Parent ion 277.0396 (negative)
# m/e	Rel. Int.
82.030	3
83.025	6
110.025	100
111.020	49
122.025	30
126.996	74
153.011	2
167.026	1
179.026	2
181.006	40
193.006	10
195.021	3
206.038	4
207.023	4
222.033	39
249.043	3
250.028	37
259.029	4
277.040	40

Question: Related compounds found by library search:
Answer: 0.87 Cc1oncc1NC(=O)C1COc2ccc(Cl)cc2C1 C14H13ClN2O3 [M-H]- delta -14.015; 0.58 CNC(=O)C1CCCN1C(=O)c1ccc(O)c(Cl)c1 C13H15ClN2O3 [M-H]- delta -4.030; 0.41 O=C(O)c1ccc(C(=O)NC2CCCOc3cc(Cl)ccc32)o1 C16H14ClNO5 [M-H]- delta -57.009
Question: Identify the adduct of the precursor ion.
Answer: [M-H]-
Question: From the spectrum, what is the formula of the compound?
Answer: C13H11ClN2O3
Question: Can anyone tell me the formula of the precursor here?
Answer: C13H10ClN2O3-
Question: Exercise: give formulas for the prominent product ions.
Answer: 250.028 C12H9ClNO3-; 193.006 C10H6ClO2-; 181.006 C9H6ClO2-; 126.996 C6H4ClO-; 122.025 C6H4NO2-; 111.020 C4H3N2O2-; 110.025 C5H4NO2-; 83.025 C3H3N2O-
Question: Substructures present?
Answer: amide, benzene ring, aryl chloride
Question: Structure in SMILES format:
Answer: O=C(Nc1cnoc1)C1COc2ccc(Cl)cc2C1
Question: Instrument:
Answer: Bruker timsTOF Pro 2
Question: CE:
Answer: 20 eV
Question: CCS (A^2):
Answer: 161.8
